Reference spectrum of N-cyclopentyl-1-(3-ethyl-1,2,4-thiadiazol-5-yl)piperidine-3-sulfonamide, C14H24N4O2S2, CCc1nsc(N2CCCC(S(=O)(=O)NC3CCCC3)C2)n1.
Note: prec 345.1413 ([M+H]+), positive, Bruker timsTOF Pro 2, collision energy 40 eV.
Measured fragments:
mz_array <- c(82.0651, 88.0215, 108.0685, 109.0763, 114.0375, 141.0487, 142.0439, 144.0409, 168.0598, 196.0910, 198.0878, 277.0786, 345.1414)
intensity_array <- c(38, 42, 66, 120, 240, 233, 401, 25, 160, 999, 63, 46, 26)
assignment <- c("C5H8N+", "C3H6NS+", NA, NA, "C5H8NS+", "C6H9N2S+", "C5H8N3S+", NA, "C7H10N3S+", "C9H14N3S+", NA, "C9H17N4O2S2+", "C14H25N4O2S2+")
